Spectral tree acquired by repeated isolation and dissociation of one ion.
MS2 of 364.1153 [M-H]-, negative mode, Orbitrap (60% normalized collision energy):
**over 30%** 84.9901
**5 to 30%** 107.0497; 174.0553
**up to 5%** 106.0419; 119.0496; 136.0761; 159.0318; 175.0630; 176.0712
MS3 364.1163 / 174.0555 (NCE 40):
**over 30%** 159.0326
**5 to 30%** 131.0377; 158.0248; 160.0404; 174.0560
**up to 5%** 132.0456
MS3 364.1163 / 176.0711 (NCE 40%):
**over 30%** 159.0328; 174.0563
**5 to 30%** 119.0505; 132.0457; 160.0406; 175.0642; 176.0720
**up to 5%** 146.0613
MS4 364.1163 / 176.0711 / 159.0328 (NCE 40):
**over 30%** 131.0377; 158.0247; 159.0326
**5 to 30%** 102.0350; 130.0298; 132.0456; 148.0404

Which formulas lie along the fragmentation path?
C19H17F3NO3-, minus C9H9F3O gives C10H8NO2-
C19H17F3NO3-, minus C9H7F3O gives C10H10NO2-, minus CH5 gives C9H5NO2-
1. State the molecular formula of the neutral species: C19H18F3NO3
2. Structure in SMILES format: CN(Cc1cccc(O)c1)C(=O)C1CC1c1ccccc1OC(F)(F)F
